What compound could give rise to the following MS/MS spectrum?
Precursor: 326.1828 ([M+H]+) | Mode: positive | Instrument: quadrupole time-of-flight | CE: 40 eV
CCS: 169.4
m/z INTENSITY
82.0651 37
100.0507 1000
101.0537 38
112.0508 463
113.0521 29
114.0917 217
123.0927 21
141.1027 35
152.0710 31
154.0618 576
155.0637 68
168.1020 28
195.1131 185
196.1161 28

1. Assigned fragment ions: 195.1131 C10H15N2O2+; 154.0618 C6H8N3O2+; 114.0917 C6H12NO+; 112.0508 C4H6N3O+; 100.0507 C3H6N3O+
2. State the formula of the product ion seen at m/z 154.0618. C6H8N3O2+
3. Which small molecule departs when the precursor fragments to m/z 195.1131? C4H9N3O2
4. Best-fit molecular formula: C14H23N5O4
5. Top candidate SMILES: CNC(=O)C1(COC)CCCN1C(=O)CCn1ncn(C)c1=O
